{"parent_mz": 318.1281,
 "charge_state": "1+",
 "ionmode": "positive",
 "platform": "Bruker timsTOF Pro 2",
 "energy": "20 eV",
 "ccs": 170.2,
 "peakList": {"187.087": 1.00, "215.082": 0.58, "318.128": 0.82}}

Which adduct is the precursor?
[M+H]+
State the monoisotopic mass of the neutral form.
317.1198
Candidate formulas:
C16H19N3O2S (+3.2 ppm), C11H19F4N3OS (+7.3 ppm), C9H22ClFN5O2P (+7.7 ppm), C9H20FN3O8 (-8.3 ppm), C8H18ClF2N7O2 (+9.4 ppm); 49 CHNOPSFCl formulas within 10 ppm
Elemental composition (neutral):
C16H19N3O2S
Please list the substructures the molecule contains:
amide; thioether; benzene ring; pyrrolidine
Putative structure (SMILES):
O=C(C1CCCN1c1nc2ccccc2o1)N1CCSCC1
Which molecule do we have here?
2-[2-(thiomorpholine-4-carbonyl)pyrrolidin-1-yl]-1,3-benzoxazole
